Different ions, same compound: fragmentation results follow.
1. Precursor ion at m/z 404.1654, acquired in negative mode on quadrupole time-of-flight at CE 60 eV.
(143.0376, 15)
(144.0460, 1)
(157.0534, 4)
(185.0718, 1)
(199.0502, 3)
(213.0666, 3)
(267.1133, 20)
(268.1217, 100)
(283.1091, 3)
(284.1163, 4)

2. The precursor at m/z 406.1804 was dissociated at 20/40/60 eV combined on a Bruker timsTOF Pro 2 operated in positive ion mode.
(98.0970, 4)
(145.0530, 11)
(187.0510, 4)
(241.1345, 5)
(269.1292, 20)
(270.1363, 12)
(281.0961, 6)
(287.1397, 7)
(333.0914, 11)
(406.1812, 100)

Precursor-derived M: 405.1727 from 404.1654 as [M-H]-; 405.1731 from 406.1804 as [M+H]+.
Deduce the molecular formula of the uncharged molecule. C20H27N3O4S. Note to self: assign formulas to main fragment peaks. from the [M-H]- precursor, 268.1217 C16H16N2O2-, 267.1133 C16H15N2O2-. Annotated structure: CCN(CC)S(=O)(=O)c1ccc2nc(O)cc(C(=O)N3CCCCCC3)c2c1.
